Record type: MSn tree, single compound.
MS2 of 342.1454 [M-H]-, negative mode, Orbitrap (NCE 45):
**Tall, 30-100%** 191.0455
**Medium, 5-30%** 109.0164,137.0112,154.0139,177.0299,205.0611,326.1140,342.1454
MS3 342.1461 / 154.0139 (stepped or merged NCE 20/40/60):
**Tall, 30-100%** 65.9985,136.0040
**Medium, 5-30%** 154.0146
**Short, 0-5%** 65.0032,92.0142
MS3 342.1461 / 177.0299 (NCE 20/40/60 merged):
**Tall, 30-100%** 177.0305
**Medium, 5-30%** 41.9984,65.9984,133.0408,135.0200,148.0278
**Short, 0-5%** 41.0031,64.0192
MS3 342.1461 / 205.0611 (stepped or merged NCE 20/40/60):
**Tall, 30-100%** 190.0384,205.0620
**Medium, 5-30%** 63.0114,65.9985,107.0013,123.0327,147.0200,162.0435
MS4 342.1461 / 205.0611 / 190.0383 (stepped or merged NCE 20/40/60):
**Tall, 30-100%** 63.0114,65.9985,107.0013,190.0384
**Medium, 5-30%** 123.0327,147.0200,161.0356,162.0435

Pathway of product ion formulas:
C18H20N3O4-, minus C10H15NO gives C8H5N2O3-
C18H20N3O4-, minus C8H11NO gives C10H9N2O3-, minus CH3 gives C9H6N2O3-
FORMULA	C18H21N3O4
SMILES	COc1cccc(N2CCN(C(=O)c3c[nH]c(=O)cc3OC)CC2)c1
NAME	4-methoxy-5-[4-(3-methoxyphenyl)piperazine-1-carbonyl]-1,2-dihydropyridin-2-one
